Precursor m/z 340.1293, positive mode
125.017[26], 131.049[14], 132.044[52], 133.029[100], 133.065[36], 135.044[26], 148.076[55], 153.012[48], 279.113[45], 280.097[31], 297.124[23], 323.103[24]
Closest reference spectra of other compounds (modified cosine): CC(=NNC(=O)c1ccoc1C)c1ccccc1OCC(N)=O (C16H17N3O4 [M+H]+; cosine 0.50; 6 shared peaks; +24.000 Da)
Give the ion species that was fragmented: [M+H]+
Monoisotopic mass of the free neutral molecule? 339.1219
Candidate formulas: C18H17N3O4 (+0.3 ppm), C21H16F3N (-4.3 ppm), C10H22Cl2F3N5 (+4.7 ppm); 32 CHNOPSFCl formulas within 5 ppm
What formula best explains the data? C18H17N3O4
SMILES: COc1ccc(C(CC2OC(=O)c3ccccc32)=NNC(N)=O)cc1
Instrument: Orbitrap ID-X
Which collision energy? 30% (normalized)
